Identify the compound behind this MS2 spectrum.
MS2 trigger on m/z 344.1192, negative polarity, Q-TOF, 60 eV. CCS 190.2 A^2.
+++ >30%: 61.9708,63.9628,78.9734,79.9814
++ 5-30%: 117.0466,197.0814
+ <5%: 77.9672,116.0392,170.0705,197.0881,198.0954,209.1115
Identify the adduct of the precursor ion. [M-H]-. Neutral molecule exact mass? 345.1259. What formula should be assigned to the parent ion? C16H18N5O2S-. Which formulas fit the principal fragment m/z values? 79.9814 H2NO2S-, 78.9734 HNO2S-, 61.9708 NOS-. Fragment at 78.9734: HNO2S-. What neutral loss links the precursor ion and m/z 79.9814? C16H16N4. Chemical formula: C16H19N5O2S. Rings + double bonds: 10. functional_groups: aniline nitrogen; sulfonamide; benzene ring; piperidine; pyrazole; pyrimidine. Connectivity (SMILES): Cc1cc2nc(N3CCC(S(N)(=O)=O)CC3)c3ccccc3n2n1. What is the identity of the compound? 1-{2-methylpyrazolo[1,5-a]quinazolin-5-yl}piperidine-4-sulfonamide.
